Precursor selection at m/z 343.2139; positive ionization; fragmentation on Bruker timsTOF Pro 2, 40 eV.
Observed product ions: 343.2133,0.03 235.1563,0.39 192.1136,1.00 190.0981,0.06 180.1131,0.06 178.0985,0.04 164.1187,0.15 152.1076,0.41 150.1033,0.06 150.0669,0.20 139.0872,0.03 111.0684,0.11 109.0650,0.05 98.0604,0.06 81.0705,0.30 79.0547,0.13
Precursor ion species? [M+H]+
What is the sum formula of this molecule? C19H26N4O2
Connectivity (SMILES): C1CN(C(=O)C2CC2C2CC2)CC(c2ccnc(N3CCCC3)n2)O1
